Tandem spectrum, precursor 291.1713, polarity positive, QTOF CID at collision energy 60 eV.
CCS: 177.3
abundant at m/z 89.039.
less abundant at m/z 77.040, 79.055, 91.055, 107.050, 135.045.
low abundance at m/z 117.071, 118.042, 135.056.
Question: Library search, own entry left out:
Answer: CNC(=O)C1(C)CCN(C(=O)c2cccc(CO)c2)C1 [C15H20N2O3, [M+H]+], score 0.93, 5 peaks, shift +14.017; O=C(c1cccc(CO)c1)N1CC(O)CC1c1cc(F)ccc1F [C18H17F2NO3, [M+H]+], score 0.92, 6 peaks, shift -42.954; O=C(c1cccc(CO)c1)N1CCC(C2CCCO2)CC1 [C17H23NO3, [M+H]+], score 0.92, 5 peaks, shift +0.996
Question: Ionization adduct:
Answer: [M+H]+
Question: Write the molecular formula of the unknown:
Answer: C16H22N2O3
Question: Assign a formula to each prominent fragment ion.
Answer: 135.045 C8H7O2+, 89.039 C7H5+, 77.040 C6H5+
Question: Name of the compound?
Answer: 1-{4-[(propan-2-yloxy)methyl]benzoyl}-1,4-diazepan-5-one
Question: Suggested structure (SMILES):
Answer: CC(C)OCc1ccc(C(=O)N2CCNC(=O)CC2)cc1
